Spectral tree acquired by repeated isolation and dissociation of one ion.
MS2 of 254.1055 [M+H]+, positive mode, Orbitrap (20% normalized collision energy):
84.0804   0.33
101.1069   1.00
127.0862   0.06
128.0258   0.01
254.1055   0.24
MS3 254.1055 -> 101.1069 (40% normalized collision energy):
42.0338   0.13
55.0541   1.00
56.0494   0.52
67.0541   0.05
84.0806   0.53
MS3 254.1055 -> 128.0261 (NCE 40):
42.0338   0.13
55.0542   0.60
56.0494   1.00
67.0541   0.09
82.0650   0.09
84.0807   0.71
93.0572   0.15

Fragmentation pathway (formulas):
C12H17ClN3O+ -(C7H4ClNO)-> C5H13N2+
C12H17ClN3O+ -(C6H10N2O)-> C6H7ClN+
{"formula": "C12H16ClN3O", "smiles": "O=C(Nc1cccc(Cl)c1)NC1CCNCC1"}
